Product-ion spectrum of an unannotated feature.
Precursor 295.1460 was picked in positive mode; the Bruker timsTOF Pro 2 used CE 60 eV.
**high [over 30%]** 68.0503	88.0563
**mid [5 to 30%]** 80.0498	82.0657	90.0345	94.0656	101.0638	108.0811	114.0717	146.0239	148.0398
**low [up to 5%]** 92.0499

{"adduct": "[M+H]+", "formula": "C15H19FN2O3", "smiles": "N1(CCOc2ccc(C#N)cc2OC)CC(F)CC1CO", "name": "4-{2-[(2S,4S)-4-fluoro-2-(hydroxymethyl)pyrrolidin-1-yl]ethoxy}-3-methoxybenzonitrile"}
